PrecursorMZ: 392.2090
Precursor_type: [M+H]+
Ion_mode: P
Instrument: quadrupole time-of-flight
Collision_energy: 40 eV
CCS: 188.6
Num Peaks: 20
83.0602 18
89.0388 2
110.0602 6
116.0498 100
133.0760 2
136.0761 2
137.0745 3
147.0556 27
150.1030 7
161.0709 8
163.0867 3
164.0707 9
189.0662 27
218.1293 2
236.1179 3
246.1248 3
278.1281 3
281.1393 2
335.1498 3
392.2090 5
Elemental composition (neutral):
C22H25N5O2
Deduced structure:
N(C)(Cc1cccc(C#N)c1)C(=O)C1CCC(=O)N(C2CC2)C1c1ccnn1C
